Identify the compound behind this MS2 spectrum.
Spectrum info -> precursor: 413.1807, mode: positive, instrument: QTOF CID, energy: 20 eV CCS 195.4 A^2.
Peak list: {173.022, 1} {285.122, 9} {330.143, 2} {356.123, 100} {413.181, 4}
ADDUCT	[M+H]+
FORMULA	C19H23F3N4O3
SMILES	CC(C(=O)NC(=O)NC1CC1)N1CCN(C(=O)c2ccccc2C(F)(F)F)CC1
NAME	3-cyclopropyl-1-(2-{4-[2-(trifluoromethyl)benzoyl]piperazin-1-yl}propanoyl)urea
